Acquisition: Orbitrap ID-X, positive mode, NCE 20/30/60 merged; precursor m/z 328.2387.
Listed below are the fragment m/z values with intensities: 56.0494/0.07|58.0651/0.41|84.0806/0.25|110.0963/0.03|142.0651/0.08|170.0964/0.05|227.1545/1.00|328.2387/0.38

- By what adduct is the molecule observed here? [M+H]+
- Annotated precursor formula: C20H30N3O+
- Main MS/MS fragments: 227.1545 C15H19N2+; 170.0964 C12H12N+; 142.0651 C10H8N+; 84.0806 C5H10N+; 58.0651 C3H8N+; 56.0494 C3H6N+
- Deduce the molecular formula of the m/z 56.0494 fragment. C3H6N+
- Suggest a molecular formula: C20H29N3O
- Which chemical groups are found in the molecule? amide; tertiary amine; benzene ring; indole; piperidine
- Report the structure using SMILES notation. CCC(C)NC(=O)C(C)N1CCC(c2c[nH]c3ccccc23)CC1
